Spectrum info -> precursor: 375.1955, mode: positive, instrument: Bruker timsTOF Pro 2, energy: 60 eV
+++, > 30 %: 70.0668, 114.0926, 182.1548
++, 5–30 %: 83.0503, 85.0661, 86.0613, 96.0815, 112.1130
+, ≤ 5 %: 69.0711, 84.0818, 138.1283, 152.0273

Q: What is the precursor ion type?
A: [M+H]+
Q: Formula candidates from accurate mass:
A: C14H31FN2O6S (-1.2 ppm), C20H27ClN4O (+2.4 ppm), C18H23FN6O2 (+4.2 ppm), C23H23FN4 (-6.6 ppm), C16H33F2O3PS (+7.0 ppm); 72 CHNOPSFCl formulas within 10 ppm
Q: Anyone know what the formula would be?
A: C20H27ClN4O
Q: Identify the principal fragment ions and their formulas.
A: 182.1548 C11H20NO+; 114.0926 C6H12NO+; 85.0661 C5H9O+; 83.0503 C5H7O+; 70.0668 C4H8N+
Q: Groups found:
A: tertiary amine; benzene ring; aryl chloride
Q: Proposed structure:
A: Cn1c(CN(CC2CCCO2)C2CCCC2)nnc1-c1ccc(Cl)cc1
